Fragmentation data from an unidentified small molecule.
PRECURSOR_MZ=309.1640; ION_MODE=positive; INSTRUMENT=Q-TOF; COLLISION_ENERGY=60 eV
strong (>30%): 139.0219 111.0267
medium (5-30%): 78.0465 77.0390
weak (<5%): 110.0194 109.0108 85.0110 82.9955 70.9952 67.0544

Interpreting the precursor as [M+H]+ gives M = 309.1640 - 1.0073, i.e. 308.1567 Da.
Note: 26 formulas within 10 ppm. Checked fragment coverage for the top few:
C16H24N2O2S +2.8 ppm, 100%
C11H25ClN6S +5.6 ppm, 90%
C9H21FN8OS +7.8 ppm, 100%
Rather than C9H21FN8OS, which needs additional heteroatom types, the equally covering C16H24N2O2S is selected (+2.8 ppm, RDBE 6).
Assign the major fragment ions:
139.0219 C7H7OS+, loss of C9H18N2O
111.0267 C6H7S+, loss of C10H18N2O2
78.0465 C6H6+, loss of C10H19N2O2S
77.0390 C6H5+, loss of C10H20N2O2S
Fragment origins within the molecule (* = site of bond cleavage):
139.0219 *C(=O)c1cc(C)sc1C
111.0267 *c1cc(C)sc1C
The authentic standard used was 2-[4-(2,5-dimethylthiophene-3-carbonyl)piperazin-1-yl]cyclopentan-1-ol, C16H24N2O2S, SMILES c1(C(=O)N2CCN(C3CCCC3O)CC2)cc(C)sc1C.
